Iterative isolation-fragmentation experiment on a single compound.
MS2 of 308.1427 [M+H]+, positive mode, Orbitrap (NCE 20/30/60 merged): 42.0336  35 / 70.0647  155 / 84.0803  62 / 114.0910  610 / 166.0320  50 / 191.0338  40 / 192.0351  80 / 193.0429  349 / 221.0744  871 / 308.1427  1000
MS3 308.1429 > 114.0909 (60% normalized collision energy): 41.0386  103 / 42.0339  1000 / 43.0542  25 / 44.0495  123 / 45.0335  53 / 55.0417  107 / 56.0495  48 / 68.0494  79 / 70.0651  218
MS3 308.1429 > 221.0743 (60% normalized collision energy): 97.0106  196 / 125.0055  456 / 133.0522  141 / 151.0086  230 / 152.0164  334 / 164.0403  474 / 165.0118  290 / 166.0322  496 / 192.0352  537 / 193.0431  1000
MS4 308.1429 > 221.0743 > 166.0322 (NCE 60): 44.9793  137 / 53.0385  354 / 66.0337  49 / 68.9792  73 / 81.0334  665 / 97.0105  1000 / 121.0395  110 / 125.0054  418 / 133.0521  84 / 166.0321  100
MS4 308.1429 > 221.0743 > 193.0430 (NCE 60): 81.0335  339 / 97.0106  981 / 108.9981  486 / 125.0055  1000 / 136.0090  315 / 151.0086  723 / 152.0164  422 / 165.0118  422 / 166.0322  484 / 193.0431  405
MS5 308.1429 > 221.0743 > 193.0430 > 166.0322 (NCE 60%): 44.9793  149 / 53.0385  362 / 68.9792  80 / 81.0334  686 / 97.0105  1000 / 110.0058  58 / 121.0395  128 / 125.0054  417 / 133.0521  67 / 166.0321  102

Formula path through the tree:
C15H22N3O2S+ -(C9H10N2OS)-> C6H12NO+
C15H22N3O2S+ -(C4H9NO)-> C11H13N2OS+ -(C3H5N)-> C8H8NOS+
C15H22N3O2S+ -(C4H9NO)-> C11H13N2OS+ -(C2H4)-> C9H9N2OS+ -(CHN)-> C8H8NOS+
What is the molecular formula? C15H21N3O2S
Propose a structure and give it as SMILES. CCOc1ccc2nc(NCCN3CCOCC3)sc2c1
